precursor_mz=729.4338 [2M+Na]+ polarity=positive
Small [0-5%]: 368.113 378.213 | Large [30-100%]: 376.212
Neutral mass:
353.2216
Q: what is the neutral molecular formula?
C20H27N5O
MS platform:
Bruker timsTOF Pro 2
Which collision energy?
20 eV
Collision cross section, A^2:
288.4
